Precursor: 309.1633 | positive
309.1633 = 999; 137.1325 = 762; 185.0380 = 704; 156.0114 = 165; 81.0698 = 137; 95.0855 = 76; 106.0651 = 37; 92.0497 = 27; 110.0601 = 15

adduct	[M+H]+
formula	C16H24N2O2S
fragments	185.0380 C7H9N2O2S+, 156.0114 C6H6NO2S+, 137.1325 C10H17+, 95.0855 C7H11+, 81.0698 C6H9+
class	Benzene and substituted derivatives / Benzenesulfonamides
smiles	CC1(C)CC2CC(C)(CN2S(=O)(=O)c2cccc(N)c2)C1
name	3-[(1,3,3-trimethyl-6-azabicyclo[3.2.1]oct-6-yl)sulfonyl]phenylamine
instrument	Orbitrap ID-X
collision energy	NCE 20
